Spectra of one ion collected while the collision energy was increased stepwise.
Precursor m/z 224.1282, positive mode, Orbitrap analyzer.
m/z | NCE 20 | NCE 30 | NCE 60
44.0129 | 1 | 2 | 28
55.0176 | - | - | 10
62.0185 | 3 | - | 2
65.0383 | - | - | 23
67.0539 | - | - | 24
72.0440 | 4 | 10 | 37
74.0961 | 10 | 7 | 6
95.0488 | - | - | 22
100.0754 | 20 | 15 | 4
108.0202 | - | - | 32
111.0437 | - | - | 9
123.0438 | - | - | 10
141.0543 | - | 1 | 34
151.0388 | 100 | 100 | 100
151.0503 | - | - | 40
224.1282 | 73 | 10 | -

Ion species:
[M+H]+
Annotate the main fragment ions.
151.0388 C8H7O3+; 108.0202 C6H4O2+; 100.0754 C5H10NO+; 95.0488 C6H7O+; 74.0961 C4H12N+; 72.0440 C3H6NO+; 67.0539 C5H7+; 65.0383 C5H5+
Which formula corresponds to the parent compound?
C12H17NO3
Identify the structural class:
Methoxyphenols
In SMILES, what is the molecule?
CCN(CC)C(=O)c1ccc(O)c(OC)c1
Compound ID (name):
Ethamivan
